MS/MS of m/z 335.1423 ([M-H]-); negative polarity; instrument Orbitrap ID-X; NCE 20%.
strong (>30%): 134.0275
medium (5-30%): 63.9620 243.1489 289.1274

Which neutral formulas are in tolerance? C19H25ClO3 (+1.1 ppm), C17H24N2O3S (-3.5 ppm), C15H23F3N2OS (+3.7 ppm); 26 CHNOPSFCl formulas within 5 ppm. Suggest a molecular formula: C17H24N2O3S. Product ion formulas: 243.1489 C15H19N2O-, 134.0275 C4H8NO2S-, 63.9620 O2S-. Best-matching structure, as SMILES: O=C(NC(c1ccccc1)C1CCCC1)N1CCS(=O)(=O)CC1.
